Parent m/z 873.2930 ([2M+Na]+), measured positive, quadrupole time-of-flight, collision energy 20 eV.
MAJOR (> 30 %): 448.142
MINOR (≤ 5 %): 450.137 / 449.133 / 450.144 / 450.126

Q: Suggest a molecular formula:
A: C21H23N5O3S
